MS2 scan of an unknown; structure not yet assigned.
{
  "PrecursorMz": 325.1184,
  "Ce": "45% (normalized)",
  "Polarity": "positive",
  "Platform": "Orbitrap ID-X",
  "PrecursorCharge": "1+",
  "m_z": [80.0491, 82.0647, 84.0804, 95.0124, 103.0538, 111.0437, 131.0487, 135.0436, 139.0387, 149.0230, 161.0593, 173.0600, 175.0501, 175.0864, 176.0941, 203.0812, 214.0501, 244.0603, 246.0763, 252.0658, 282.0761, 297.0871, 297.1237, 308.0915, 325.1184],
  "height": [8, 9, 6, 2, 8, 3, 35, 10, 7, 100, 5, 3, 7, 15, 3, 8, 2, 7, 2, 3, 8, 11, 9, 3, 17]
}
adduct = [M+H]+
neutral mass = 324.1110
fragments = 297.1237 C17H17N2O3+, 297.0871 C16H13N2O4+, 282.0761 C16H12NO4+, 244.0603 C13H10NO4+, 203.0812 C11H11N2O2+, 175.0864 C10H11N2O+, 175.0501 C9H7N2O2+, 82.0647 C5H8N+
neutral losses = CO (carbon monoxide) to 297.1237, C2H4 (ethylene) to 297.0871
diagnostic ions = 84.0804 = tetrahydropyridinium (piperidine type)
formula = C18H16N2O4
groups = aniline nitrogen, nitrile, benzene ring, piperidine
smiles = N#Cc1c(N2CCCCC2)cc(-c2ccc3c(c2)OCO3)oc1=O
